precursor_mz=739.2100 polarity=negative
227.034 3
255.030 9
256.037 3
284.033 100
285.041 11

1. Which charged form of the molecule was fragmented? [M-H]-
2. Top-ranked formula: C33H40O19
3. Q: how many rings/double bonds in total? 14
4. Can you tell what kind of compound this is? Phenylpropanoids and polyketides > Flavonoids > Flavonoid glycosides
5. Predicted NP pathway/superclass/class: Shikimates and Phenylpropanoids; Flavonoids
6. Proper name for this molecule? Clitorin
7. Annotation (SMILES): C1(C)OC(OC2C(Oc3c(-c4ccc(O)cc4)oc4cc(O)cc(O)c4c3=O)OC(COC3OC(C)C(O)C(O)C3O)C(O)C2O)C(O)C(O)C1O
8. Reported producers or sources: Lysimachia nummularia, Lysimachia fortunei, Lysimachia christinae and others
9. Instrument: Orbitrap ID-X
10. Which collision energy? NCE 45%
